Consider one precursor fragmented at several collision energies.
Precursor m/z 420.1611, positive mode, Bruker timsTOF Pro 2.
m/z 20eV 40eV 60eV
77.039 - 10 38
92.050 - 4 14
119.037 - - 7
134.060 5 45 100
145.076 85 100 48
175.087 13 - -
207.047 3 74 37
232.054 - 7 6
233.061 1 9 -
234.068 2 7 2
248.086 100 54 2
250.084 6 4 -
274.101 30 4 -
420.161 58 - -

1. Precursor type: [M+H]+
2. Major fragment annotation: 274.101 C14H16N3OS+, 248.086 C12H14N3OS+, 77.039 C6H5+
3. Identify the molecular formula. C21H21N7OS
4. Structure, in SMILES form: COc1ccc(-c2nnc(SC(C)c3nnnn3-c3ccccc3)n2CC=C)cc1
